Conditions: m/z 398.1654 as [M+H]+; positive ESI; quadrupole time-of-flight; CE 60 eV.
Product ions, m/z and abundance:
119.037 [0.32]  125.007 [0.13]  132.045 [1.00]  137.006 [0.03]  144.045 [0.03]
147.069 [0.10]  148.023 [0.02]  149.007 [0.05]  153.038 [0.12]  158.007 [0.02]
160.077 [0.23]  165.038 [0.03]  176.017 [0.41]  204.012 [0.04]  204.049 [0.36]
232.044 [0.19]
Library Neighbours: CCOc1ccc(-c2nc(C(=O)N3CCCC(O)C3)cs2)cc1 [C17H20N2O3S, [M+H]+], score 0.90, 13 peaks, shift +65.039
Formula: C20H23N5O2S
Fragments: 232.044 C12H10NO2S+, 204.049 C11H10NOS+, 204.012 C10H6NO2S+, 176.017 C9H6NOS+
Rdbe: 12
Smiles: CCOc1ccc(-c2nc(C(=O)N3CCCC(Cn4ccnn4)C3)cs2)cc1
